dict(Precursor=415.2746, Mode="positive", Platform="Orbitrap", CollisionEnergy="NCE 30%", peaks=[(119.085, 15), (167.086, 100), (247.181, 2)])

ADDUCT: [M+H]+
FORMULA: C28H34N2O
PRECURSOR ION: C28H35N2O+
FRAGMENTS: 167.086 C13H11+, 119.085 C9H11+
CLASS: Benzenoids > Benzene and substituted derivatives > Diphenylmethanes
SMILES: c1ccc(CCCN2CCN(CCOC(c3ccccc3)c3ccccc3)CC2)cc1
